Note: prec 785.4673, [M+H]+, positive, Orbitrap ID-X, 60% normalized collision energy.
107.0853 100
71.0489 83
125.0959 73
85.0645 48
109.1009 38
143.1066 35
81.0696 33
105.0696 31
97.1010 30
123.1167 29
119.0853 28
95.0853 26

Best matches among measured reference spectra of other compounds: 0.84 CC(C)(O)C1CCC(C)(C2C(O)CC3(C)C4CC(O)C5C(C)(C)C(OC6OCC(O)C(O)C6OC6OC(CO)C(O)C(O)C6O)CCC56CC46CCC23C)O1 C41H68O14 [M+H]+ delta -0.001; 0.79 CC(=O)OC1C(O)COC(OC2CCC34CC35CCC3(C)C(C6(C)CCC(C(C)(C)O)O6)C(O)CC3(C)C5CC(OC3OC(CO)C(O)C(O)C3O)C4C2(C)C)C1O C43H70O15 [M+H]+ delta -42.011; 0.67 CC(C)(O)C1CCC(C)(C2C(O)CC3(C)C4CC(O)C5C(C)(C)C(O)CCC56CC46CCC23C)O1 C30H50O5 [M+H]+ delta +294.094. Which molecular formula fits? C41H68O14. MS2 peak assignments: 143.1066 C8H15O2+, 125.0959 C8H13O+, 109.1009 C8H13+, 107.0853 C8H11+, 105.0696 C8H9+, 85.0645 C5H9O+, 81.0696 C6H9+, 71.0489 C4H7O+. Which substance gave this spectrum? Astragaloside IV. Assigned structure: CC(C)(O)C1CCC(C)(C2C(O)CC3(C)C4CC(OC5OC(CO)C(O)C(O)C5O)C5C(C)(C)C(OC6OCC(O)C(O)C6O)CCC56CC46CCC23C)O1. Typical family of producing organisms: Fabaceae.
